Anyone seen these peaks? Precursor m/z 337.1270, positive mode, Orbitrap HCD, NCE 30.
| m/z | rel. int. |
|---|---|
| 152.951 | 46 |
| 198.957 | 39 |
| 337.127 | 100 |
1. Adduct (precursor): [M+Na]+
2. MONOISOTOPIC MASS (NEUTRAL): 314.1379
3. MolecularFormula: C16H18N4O3
